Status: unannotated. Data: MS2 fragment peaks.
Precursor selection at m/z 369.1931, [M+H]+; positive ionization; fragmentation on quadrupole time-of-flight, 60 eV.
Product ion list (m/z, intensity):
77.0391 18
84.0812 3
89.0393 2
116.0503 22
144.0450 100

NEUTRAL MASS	368.1848
PRECURSOR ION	C20H25N4O3+
FRAGMENTS	144.0450 C9H6NO+, 116.0503 C8H6N+, 77.0391 C6H5+
DIAGNOSTIC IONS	84.0812 = tetrahydropyridinium (piperidine type); 77.0391 = phenyl
FORMULA	C20H24N4O3
RDBE	11
GROUPS	amide; lactam; secondary amine; benzene ring; piperidine; piperazine
SMILES	Cc1onc(-c2ccccc2)c1C(=O)N1CCCC(N2CCNCC2=O)C1
